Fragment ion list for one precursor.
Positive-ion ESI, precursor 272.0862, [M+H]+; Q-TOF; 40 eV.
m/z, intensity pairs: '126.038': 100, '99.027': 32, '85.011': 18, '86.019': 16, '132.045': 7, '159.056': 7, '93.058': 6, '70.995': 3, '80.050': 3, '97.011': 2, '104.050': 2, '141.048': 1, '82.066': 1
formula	C14H13N3OS
groups	benzene ring; thiazole
smiles	CCc1csc(Cn2ncc3ccccc3c2=O)n1
